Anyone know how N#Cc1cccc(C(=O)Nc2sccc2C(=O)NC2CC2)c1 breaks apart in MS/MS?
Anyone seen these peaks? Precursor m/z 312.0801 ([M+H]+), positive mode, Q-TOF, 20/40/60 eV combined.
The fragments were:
strong (>30%): 102.0341 130.0291 255.0232
medium (5-30%): 257.0197
weak (<5%): 75.0236
CCS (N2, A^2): 177.2
